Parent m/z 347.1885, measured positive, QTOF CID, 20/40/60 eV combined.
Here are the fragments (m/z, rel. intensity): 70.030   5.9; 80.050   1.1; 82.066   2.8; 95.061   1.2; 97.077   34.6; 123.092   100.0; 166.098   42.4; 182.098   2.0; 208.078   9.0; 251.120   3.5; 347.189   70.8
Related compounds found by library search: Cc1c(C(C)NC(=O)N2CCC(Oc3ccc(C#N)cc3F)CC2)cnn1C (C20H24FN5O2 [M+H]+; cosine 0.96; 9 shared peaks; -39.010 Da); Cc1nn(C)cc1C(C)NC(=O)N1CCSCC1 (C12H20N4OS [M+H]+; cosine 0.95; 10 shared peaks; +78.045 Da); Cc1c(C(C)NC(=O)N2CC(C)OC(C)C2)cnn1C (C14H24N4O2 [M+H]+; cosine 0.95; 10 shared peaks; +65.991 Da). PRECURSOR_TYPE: [M+H]+. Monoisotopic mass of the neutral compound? 346.1805. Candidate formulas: C18H23FN4O2 (+2.1 ppm), C14H28F2O7 (+2.6 ppm), C19H32Cl2O (-5.2 ppm), C11H28F2N6S2 (+7.9 ppm); 46 CHNOPSFCl formulas within 10 ppm. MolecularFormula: C18H23FN4O2. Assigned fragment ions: 208.078 C11H11FNO2+, 97.077 C5H9N2+, 70.030 C3H4NO+. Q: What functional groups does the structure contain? urea, benzene ring, morpholine, pyrazole, aryl fluoride. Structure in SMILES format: Cc1nn(C)cc1C(C)NC(=O)N1CCOC(c2cccc(F)c2)C1. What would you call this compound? N-[1-(1,3-dimethyl-1H-pyrazol-4-yl)ethyl]-2-(3-fluorophenyl)morpholine-4-carboxamide.
